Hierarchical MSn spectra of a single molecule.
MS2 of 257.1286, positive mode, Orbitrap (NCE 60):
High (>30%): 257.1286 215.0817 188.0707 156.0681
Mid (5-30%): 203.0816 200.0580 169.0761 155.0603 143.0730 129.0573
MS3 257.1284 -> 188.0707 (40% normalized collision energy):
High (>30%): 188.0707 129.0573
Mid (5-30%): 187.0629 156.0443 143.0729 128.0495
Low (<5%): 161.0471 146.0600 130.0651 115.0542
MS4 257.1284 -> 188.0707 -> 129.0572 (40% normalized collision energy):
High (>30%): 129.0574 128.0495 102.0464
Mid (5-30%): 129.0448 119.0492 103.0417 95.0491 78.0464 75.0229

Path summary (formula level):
C15H17N2O2+ -(C4H7N)-> C11H10NO2+ -(C2H3O2)-> C9H7N+
{"adduct": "[M+H]+", "formula": "C15H16N2O2", "smiles": "COC(=O)c1ccc2nccc(N3CCCC3)c2c1"}
